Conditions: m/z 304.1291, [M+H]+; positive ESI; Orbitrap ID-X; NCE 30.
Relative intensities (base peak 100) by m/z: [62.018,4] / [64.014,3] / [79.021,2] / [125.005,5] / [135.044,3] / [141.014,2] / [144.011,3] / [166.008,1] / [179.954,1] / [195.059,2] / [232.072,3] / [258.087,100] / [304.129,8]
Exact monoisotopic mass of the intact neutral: 303.1219
Looking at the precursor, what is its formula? C15H18N3O4+
m/z 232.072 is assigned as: C11H10N3O3+
Identify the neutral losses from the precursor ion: C2H6O (ethanol) to 258.087
Give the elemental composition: C15H17N3O4
Predicted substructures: methoxy, pyridine, furan, pyrimidine
Top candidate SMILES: CCOCCn1cnc2c(oc3nc(OC)cc(C)c32)c1=O
